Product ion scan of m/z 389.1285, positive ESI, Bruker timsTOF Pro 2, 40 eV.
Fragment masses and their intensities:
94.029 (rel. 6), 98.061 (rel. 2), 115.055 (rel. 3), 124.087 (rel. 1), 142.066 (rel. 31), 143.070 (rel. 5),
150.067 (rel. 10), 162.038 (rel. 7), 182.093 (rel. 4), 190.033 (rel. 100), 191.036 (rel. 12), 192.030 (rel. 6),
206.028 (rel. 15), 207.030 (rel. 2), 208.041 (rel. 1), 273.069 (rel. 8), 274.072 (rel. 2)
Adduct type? [M+H]+
Molecular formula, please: C18H20N4O4S
What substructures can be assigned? methoxy; sulfonamide; benzene ring; pyridine; pyrrolidine
Can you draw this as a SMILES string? COC1CC(c2nc(C)no2)N(S(=O)(=O)c2cccc3cc(C)cnc23)C1
